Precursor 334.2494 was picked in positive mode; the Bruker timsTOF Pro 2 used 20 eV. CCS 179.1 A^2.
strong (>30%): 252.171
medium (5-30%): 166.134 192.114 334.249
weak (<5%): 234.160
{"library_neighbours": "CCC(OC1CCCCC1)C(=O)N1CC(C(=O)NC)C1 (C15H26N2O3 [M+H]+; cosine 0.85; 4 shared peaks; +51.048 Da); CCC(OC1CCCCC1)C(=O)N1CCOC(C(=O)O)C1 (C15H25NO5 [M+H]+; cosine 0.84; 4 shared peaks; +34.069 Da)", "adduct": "[M+H]+", "neutral_mass": "333.2416", "formula": "C19H31N3O2", "smiles": "CCC(OC1CCCCC1)C(=O)N1CCC(Cc2cnn(C)c2)C1", "name": "2-(cyclohexyloxy)-1-{3-[(1-methyl-1H-pyrazol-4-yl)methyl]pyrrolidin-1-yl}butan-1-one"}
